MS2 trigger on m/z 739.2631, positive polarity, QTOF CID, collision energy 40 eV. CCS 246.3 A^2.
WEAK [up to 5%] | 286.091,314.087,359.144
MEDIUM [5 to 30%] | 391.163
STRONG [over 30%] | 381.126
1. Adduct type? [2M+Na]+
2. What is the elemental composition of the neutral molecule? C14H17F3N6O2
3. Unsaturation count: 8
